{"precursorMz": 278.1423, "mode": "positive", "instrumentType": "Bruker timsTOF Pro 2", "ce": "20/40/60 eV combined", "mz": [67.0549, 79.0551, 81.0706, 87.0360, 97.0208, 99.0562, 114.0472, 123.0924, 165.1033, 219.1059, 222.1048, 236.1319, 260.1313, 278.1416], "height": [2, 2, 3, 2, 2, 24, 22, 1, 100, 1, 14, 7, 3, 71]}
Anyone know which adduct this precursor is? [M+H]+
Losses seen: H2O (water) to 260.1313
Which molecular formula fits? C13H16FN5O
What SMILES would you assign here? Cc1nnc(CC2CCC(Nc3ncc(F)cn3)C2)o1
